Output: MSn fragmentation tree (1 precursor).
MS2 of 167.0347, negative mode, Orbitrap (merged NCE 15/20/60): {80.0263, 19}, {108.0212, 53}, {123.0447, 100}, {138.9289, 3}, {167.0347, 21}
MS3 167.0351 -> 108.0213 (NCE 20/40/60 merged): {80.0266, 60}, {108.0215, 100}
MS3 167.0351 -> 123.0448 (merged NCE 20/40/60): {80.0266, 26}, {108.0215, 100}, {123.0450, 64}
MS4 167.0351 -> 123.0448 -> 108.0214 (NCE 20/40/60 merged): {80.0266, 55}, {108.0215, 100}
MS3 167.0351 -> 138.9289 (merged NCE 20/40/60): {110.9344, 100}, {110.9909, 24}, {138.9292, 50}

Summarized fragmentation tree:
C8H7O4- -(C2H3O2)-> C6H4O2-
C8H7O4- -(CO2)-> C7H7O2- -(CH3)-> C6H4O2-
How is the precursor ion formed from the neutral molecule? [M-H]-. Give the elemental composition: C8H8O4. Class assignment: Benzene and substituted derivatives / Benzoic acids and derivatives. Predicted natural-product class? Shikimates and Phenylpropanoids / Phenolic acids (C6-C1). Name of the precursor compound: 2-Hydroxy-6-methoxybenzoic acid. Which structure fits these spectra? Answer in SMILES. c1ccc(OC)c(C(=O)O)c1O. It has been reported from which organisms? Securidaca longipedunculata, Leptosphaeria spegazzinii, Brickellia veronicifolia, Brickellia veronicaefolia.
